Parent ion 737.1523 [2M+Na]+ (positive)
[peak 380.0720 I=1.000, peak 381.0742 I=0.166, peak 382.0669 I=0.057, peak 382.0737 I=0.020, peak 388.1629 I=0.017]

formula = C14H19N3O4S2
instrument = Bruker timsTOF Pro 2
collision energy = 20 eV
ccs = 264.3
